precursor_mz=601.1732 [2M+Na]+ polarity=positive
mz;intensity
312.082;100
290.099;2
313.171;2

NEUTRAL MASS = 289.0919
FORMULA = C11H19N3O2S2
INSTRUMENT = Bruker timsTOF Pro 2
COLLISION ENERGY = 20 eV
CCS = 238.2
